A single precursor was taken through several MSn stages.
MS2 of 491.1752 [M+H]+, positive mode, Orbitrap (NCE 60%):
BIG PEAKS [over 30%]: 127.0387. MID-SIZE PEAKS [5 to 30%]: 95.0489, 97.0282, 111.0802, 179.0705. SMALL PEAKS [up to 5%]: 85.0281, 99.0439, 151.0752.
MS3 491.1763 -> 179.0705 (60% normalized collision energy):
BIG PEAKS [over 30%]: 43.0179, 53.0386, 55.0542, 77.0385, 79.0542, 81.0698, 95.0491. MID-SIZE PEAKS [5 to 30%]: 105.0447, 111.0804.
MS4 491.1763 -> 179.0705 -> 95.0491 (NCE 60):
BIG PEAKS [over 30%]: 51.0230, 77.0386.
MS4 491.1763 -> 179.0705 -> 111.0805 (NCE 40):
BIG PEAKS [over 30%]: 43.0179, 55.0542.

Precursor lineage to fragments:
C21H31O13+ -(C11H20O10)-> C10H11O3+ -(C4H4O2)-> C6H7O+
C21H31O13+ -(C11H20O10)-> C10H11O3+ -(C3O2)-> C7H11O+
formula: C21H30O13
smiles: C=CC1C(OC2OC(COC3OCC(O)(CO)C3O)C(O)C(O)C2O)OC=C2C(=O)OCCC21
name: 6'-O-beta-D-Apiofuranosylsweroside
main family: Caprifoliaceae
